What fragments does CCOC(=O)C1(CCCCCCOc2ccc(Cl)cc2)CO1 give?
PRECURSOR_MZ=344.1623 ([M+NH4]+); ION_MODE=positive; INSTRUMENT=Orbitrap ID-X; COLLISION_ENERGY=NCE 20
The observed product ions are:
{"mz": [79.054,81.070,95.085,107.085,125.096,135.080,153.091,167.026,199.133], "intensity": [20.0,14.6,12.5,71.2,30.7,54.9,100.0,37.5,44.0]}
